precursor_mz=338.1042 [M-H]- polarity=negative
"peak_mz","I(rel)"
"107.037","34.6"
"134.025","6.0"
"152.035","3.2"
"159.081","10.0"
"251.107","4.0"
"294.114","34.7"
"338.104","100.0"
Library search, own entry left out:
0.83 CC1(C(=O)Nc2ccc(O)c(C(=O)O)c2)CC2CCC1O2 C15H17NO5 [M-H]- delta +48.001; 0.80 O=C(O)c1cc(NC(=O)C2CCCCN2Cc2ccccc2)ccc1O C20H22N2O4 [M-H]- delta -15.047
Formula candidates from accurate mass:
C20H13N5O (-1.6 ppm), C8H20ClF2N5O5 (-1.8 ppm), C19H17NO5 (+2.4 ppm), C17H22FNOS2 (-3.6 ppm), C10H22ClF3N3O2P (+7.2 ppm); 67 CHNOPSFCl formulas within 10 ppm
What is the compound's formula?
C19H17NO5
Molecular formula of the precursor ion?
C19H16NO5-
Annotation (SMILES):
O=C(O)c1cc(NC(=O)C2CC23CCOc2ccccc23)ccc1O
MS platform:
Bruker timsTOF Pro 2
CE:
stepped 20/40/60 eV
CCS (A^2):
178.9
